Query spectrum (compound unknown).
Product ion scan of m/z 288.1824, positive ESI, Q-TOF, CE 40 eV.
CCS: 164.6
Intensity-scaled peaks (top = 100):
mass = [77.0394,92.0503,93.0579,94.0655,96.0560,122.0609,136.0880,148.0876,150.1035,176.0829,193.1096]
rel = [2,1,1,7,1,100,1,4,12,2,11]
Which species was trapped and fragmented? [M+H]+
Which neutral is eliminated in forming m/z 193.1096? C6H9N
Which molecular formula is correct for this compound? C15H21N5O
Please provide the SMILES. Cc1nc(C2CCCCN2C(=O)c2c(C)ccn2C)n[nH]1
